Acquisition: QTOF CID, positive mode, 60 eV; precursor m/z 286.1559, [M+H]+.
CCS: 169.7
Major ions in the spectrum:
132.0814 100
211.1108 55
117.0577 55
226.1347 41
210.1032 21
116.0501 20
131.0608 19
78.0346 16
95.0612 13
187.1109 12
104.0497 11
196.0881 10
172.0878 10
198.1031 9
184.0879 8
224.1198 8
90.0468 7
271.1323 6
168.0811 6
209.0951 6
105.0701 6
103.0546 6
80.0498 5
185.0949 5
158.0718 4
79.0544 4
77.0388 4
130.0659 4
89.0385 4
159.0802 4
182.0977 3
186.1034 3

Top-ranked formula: C16H19N3O2
Connectivity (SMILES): CCc1ccc(-c2nnc3n2CCC(C(=O)OC)C3)cc1
